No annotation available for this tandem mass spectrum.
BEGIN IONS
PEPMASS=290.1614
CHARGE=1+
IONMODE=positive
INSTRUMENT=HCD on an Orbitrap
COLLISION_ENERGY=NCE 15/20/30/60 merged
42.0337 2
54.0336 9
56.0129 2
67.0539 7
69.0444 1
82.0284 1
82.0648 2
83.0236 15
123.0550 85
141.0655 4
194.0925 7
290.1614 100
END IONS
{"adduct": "[M+H]+", "formula": "C14H19N5O2", "groups": "amide; piperidine; pyrazole", "smiles": "Cc1cc(C(=O)N2CCC(c3nc(C)no3)CC2)n(C)n1"}
